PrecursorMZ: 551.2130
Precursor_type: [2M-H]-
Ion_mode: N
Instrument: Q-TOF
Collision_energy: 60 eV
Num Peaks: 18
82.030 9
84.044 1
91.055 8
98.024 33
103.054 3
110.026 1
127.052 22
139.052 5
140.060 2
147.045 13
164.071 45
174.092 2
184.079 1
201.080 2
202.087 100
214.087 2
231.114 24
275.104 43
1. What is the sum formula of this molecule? C14H16N2O4
2. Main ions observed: 275.104 C14H15N2O4-; 231.114 C13H15N2O2-; 202.087 C12H12NO2-; 164.071 C9H10NO2-; 147.045 C9H7O2-; 127.052 C5H7N2O2-; 98.024 C4H4NO2-; 82.030 C4H4NO-
3. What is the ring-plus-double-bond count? 8
4. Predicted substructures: carboxylic acid, amide, lactam, benzene ring
5. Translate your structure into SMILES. O=C1CC(C(=O)NC(Cc2ccccc2)C(=O)O)CN1
